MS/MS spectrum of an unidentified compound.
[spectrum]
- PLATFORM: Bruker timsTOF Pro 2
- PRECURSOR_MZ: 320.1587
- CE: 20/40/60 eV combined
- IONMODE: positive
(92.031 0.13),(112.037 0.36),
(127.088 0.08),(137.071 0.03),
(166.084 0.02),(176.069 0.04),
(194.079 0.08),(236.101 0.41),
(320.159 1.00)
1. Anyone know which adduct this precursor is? [M+H]+
2. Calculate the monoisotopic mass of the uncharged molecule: 319.1508
3. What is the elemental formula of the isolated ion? C14H21F3N3O2+
4. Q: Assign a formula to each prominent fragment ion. 236.101 C9H13F3N3O+, 127.088 C6H11N2O+, 112.037 C3H5F3N+, 92.031 C3H4F2N+
5. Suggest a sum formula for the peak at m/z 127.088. C6H11N2O+
6. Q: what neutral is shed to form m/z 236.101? C5H8O
7. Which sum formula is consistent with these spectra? C14H20F3N3O2
8. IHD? 5
9. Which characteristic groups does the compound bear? tertiary amine; piperidine; trifluoromethyl
10. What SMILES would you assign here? FC(F)(F)CN1CCC(c2nc(C3CCOCC3)no2)CC1
